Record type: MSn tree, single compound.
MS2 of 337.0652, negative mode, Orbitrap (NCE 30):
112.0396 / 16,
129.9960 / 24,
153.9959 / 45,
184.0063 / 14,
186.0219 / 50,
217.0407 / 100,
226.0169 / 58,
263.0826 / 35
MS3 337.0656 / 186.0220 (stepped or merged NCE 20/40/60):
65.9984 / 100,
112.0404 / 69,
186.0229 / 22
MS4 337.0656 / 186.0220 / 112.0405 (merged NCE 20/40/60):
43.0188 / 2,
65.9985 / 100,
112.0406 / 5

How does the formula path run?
C15H14FN2O4S-, minus C8H6FNO gives C7H8NO3S-, minus C2H2OS gives C5H6NO2-
The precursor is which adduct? [M-H]-. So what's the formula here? C15H15FN2O4S. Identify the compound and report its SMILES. O(CC)C(=O)C=C1SCC(=O)N1CC(=O)Nc1cccc(F)c1.
